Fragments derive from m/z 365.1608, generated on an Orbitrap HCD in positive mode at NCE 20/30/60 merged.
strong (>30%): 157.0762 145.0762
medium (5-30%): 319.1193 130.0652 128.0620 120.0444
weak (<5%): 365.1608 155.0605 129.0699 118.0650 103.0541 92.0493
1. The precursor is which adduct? [M+H]+
2. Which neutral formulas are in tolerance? C20H20N4O3 (0.0 ppm), C12H21F5N4O3 (+0.4 ppm), C10H26F2N6O2S2 (+2.3 ppm), C17H21FN4O4 (-3.2 ppm); 40 CHNOPSFCl formulas within 5 ppm
3. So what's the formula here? C20H20N4O3
4. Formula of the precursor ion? C20H21N4O3+
5. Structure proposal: CCOC(=O)c1ccc(NC(=O)NCc2ccc(-n3cccn3)cc2)cc1
6. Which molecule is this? Ethyl 4-((4-pyrazol-1-ylphenyl)methylcarbamoylamino)benzoate
